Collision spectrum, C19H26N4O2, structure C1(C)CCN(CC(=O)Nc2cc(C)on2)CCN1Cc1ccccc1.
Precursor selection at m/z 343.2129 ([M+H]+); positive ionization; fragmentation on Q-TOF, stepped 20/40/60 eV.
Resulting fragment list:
+++ [>30%] | 91.055 [C7H7+], 343.214 [C19H27N4O2+]
++ [5-30%] | 127.124 [C7H15N2+], 134.097 [C9H12N+], 175.124 [C11H15N2+], 217.171 [C14H21N2+], 301.167 [C16H21N4O2+]
+ [<5%] | 84.081 [C5H10N+], 111.056 [C5H7N2O+], 160.113 [C11H14N+], 182.093 [C8H12N3O2+], 189.103 [C11H13N2O+]
